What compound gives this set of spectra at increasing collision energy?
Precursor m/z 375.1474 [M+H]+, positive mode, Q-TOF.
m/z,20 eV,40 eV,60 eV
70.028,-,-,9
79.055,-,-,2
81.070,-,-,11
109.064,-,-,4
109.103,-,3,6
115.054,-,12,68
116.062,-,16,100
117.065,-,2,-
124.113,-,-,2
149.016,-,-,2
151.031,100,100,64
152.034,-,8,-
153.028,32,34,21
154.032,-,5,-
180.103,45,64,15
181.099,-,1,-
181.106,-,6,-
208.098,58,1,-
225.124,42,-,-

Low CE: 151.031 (C9H8Cl+) most intense. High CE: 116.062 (C9H8+) most intense.
Determine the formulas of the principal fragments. 225.124 C11H17N2O3+; 208.098 C11H14NO3+; 180.103 C10H14NO2+; 151.031 C9H8Cl+; 116.062 C9H8+; 115.054 C9H7+; 81.070 C6H9+. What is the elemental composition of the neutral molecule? C20H23ClN2O3. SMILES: CC(C(=O)NC1CCc2cc(Cl)ccc21)N1C(=O)C2CCCCC2C1=O.
